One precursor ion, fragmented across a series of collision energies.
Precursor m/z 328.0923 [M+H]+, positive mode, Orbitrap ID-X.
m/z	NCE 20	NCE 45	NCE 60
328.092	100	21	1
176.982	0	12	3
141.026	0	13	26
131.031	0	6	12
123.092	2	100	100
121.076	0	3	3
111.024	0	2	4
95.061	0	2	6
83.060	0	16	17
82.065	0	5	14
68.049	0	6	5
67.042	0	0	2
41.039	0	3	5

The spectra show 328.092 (C14H16F2N3O2S+) as the strongest signal at low energy, with 123.092 (C7H11N2+) taking its place at high energy.
- Which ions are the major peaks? 176.982 C6H3F2O2S+, 123.092 C7H11N2+, 83.060 C4H7N2+
- Anyone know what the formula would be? C14H15F2N3O2S
- Assigned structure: Cc1nccn1CC1CN(S(=O)(=O)c2cc(F)cc(F)c2)C1
- Chemical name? 1-{[1-(3,5-difluorobenzenesulfonyl)azetidin-3-yl]methyl}-2-methyl-1H-imidazole
